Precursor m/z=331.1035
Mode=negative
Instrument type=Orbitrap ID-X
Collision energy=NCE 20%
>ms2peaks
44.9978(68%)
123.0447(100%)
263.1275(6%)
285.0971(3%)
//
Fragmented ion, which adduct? [M+HCOO]-. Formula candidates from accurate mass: C13H18O7 (+0.2 ppm), C13H22Cl2F2 (-4.8 ppm), C10H10N10O (+4.9 ppm), C14H19FO3S (+4.9 ppm); 19 CHNOPSFCl formulas within 5 ppm. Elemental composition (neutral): C13H18O7. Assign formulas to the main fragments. 123.0447 C7H7O2-; 44.9978 CHO2-. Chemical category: Organic oxygen compounds > Organooxygen compounds > Carbohydrates and carbohydrate conjugates. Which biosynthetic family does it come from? Shikimates and Phenylpropanoids; Phenolic acids (C6-C1). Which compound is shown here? salicin. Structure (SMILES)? OCc1ccccc1OC1OC(CO)C(O)C(O)C1O.
